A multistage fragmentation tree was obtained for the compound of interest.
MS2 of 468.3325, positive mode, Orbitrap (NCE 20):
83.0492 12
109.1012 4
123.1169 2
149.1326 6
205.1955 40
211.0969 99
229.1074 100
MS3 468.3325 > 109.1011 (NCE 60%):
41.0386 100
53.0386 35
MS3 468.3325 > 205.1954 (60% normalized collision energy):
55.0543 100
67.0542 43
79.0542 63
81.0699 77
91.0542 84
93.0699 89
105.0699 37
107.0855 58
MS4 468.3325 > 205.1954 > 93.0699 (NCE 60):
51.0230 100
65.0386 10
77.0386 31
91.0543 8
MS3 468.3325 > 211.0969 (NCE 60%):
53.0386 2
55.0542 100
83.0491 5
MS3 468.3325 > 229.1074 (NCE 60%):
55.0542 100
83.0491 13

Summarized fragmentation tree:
C26H46NO6+ -(C18H33NO6)-> C8H13+
C26H46NO6+ -(C11H21NO6)-> C15H25+ -(C8H16)-> C7H9+
C26H46NO6+ -(C15H31NO2)-> C11H15O4+
C26H46NO6+ -(C15H29NO)-> C11H17O5+
{"adduct": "[M+NH4]+", "formula": "C26H42O6", "smiles": "C=C1CCCC2(C)CCC(C(C)(C)OC3OC(C)C(O)C(O)C3OC(=O)C(C)=CC)CC12"}
